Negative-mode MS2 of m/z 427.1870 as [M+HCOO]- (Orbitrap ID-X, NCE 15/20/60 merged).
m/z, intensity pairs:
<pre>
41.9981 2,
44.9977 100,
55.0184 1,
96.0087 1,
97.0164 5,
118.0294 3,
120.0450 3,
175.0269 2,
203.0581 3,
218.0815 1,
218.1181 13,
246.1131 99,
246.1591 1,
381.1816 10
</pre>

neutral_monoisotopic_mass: 382.1893
Assigned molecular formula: C22H26N2O4
What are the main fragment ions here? 381.1816 C22H25N2O4-, 246.1131 C14H16NO3-, 218.1181 C13H16NO2-, 97.0164 C4H3NO2-
Neutral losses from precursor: CH2O2 (formic acid from the adduct) to 381.1816
Any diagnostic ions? 41.9981 = cyanate
Report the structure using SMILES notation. CCCOc1ccc(CNC(=O)C2CC(=O)N(c3ccc(OC)cc3)C2)cc1
